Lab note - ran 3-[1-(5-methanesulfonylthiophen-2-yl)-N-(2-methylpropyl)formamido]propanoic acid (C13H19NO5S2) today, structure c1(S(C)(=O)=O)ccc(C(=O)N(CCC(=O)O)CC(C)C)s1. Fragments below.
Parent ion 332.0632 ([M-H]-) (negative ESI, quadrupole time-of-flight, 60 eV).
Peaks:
      Mass  Abundance annotation
--------------------------------
   63.9625        134       O2S-
   78.9866        488    CH3O2S-
   80.9814        999      C4HS-
   97.9840        171
  160.9733        348  C5H5O2S2-
